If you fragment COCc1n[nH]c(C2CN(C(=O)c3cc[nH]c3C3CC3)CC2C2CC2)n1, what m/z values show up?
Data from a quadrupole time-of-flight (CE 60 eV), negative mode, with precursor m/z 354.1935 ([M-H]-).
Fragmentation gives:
strong (>30%): 132.0626 178.0980 [C9H12N3O-] 221.1416 [C11H17N4O-]
weak (<5%): 268.0775
Ion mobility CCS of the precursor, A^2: 198.1
